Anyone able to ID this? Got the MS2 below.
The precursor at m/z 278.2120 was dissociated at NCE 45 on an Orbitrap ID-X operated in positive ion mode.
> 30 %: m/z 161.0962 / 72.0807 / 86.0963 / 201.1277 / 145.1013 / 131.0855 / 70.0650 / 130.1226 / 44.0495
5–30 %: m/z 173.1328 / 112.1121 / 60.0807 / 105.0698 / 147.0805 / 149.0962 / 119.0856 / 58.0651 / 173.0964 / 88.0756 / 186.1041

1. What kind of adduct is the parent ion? [M+H]+
2. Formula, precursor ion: C17H28NO2+
3. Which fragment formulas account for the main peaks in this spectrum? 201.1277 C14H17O+, 161.0962 C11H13O+, 145.1013 C11H13+, 131.0855 C10H11+, 130.1226 C7H16NO+, 86.0963 C5H12N+, 72.0807 C4H10N+, 70.0650 C4H8N+
4. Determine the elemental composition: C17H27NO2
5. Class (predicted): Benzenoids / Indanes
6. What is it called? Zenidolol
7. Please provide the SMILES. C1CCc2c(C)ccc(OCC(O)C(C)NC(C)C)c21
